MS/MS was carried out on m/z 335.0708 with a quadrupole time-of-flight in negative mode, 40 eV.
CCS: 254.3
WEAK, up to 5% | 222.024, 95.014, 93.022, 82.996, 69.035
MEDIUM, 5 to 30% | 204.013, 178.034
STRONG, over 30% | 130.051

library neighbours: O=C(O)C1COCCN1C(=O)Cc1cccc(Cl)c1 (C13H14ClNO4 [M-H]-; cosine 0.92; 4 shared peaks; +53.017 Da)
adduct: [M-H]-
neutral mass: 336.0780
candidate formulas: C15H16N2O5S (+0.2 ppm), C15H16F4O2S (-7.8 ppm), C11H17F5N2S2 (+8.2 ppm), C15H23Cl2O2P (-9.5 ppm); 103 CHNOPSFCl formulas within 10 ppm
formula: C15H16N2O5S
groups: carboxylic acid, amide, morpholine, thiophene
smiles: Cc1oc(-c2cccs2)nc1CC(=O)N1CCOCC1C(=O)O
